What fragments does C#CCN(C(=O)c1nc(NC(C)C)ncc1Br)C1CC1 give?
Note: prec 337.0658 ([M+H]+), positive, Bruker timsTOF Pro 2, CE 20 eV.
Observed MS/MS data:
peakList:
  - [171.951, 19, "C4H3BrN3+"]
  - [199.947, 9, "C5H3BrN3O+"]
  - [211.983, 15, "C7H7BrN3+"]
  - [213.997, 9, "C7H9BrN3+"]
  - [239.977, 7, "C8H7BrN3O+"]
  - [252.997, 5]
  - [254.029, 20]
  - [267.023, 7, "C10H12BrN4+"]
  - [295.020, 13, "C11H12BrN4O+"]
  - [337.067, 100, "C14H18BrN4O+"]
CCS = 172.2
